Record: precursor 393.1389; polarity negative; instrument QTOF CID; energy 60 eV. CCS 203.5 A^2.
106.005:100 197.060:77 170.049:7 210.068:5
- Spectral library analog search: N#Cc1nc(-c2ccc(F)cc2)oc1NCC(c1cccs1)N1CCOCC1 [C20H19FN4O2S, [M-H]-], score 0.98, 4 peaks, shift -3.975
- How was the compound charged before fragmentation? [M-H]-
- Determine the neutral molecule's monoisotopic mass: 394.1463
- What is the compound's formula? C21H22N4O2S
- Report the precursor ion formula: C21H21N4O2S-
- Double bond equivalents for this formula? 13
- SMILES: Cc1ccc(-c2nc(C#N)c(NCC(c3cccs3)N3CCOCC3)o2)cc1
